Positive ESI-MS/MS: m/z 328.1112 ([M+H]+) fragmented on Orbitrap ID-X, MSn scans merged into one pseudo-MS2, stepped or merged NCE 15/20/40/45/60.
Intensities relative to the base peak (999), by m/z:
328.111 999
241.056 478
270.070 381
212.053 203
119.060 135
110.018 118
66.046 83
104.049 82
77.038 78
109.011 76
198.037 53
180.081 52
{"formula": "C17H17N3O2S", "fragments": "270.070 C14H12N3OS+, 77.038 C6H5+, 66.046 C5H6+", "smiles": "c1ccccc1-c1nc2sc3c(c2c(=O)n1N)CC(C)(C)OC3", "name": "3-amino-6,6-dimethyl-2-phenyl-3,5,6,8-tetrahydro-4H-pyrano[4',3':4,5]thieno[2,3-d]pyrimidin-4-one"}
